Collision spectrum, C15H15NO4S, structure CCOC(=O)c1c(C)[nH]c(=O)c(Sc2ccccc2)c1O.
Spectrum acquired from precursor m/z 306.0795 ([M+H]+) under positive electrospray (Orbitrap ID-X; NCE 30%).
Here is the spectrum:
{"ions": [
  {"mz": 84.0442, "intensity": 0.14},
  {"mz": 122.0236, "intensity": 0.05},
  {"mz": 153.9958, "intensity": 0.04},
  {"mz": 177.0007, "intensity": 0.03},
  {"mz": 181.9908, "intensity": 0.24},
  {"mz": 200.0012, "intensity": 0.08},
  {"mz": 243.0113, "intensity": 0.06},
  {"mz": 260.0379, "intensity": 1.00},
  {"mz": 306.0802, "intensity": 0.03}
]}
